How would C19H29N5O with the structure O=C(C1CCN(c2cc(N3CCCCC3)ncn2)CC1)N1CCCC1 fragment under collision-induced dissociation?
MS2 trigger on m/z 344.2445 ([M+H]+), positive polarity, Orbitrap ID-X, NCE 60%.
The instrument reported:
m/z: 191.129, h: 100, annotation: C10H15N4+
m/z: 245.176, h: 36, annotation: C14H21N4+
m/z: 273.172, h: 25, annotation: C15H21N4O+
m/z: 217.145, h: 12, annotation: C12H17N4+
m/z: 72.080, h: 9, annotation: C4H10N+
m/z: 243.160, h: 8, annotation: C14H19N4+
m/z: 166.123, h: 7, annotation: C10H16NO+
m/z: 163.110, h: 6, annotation: C9H13N3+
m/z: 179.129, h: 6, annotation: C9H15N4+
m/z: 244.168, h: 4
m/z: 255.162, h: 4, annotation: C15H19N4+
m/z: 189.113, h: 3, annotation: C10H13N4+
m/z: 98.060, h: 3, annotation: C5H8NO+
m/z: 344.245, h: 3, annotation: C19H30N5O+
